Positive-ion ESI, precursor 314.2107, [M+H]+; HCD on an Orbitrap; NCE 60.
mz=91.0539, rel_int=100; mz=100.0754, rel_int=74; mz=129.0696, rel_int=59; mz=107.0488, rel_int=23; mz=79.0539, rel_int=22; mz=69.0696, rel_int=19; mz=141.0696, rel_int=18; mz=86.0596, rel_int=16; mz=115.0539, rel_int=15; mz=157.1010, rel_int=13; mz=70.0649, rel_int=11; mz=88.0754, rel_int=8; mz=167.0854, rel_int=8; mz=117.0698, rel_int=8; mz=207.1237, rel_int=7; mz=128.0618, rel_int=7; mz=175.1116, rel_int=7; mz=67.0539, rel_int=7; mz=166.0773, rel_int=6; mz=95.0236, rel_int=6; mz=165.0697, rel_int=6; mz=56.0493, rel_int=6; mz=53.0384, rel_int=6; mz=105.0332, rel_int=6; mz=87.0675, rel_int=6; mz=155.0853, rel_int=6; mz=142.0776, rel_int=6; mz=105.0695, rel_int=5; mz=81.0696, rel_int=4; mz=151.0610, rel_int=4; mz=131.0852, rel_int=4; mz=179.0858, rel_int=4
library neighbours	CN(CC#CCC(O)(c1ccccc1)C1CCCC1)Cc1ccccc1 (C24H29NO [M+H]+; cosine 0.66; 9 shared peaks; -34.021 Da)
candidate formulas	C15H28ClN5 (+0.3 ppm), C20H27NO2 (-2.4 ppm), C13H24FN7O (+2.5 ppm); 8 CHNOPSFCl formulas within 5 ppm
formula	C20H27NO2
fragments	129.0696 C10H9+, 107.0488 C7H7O+, 100.0754 C5H10NO+, 91.0539 C7H7+, 79.0539 C6H7+
diagnostic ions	100.0754 = methylene-morpholinium
smiles	c1ccccc1C(O)(CC#CCN1CCOCC1)C1CCCC1
name	1-cyclopentyl-5-(morpholin-4-yl)-1-phenylpent-3-yn-1-ol
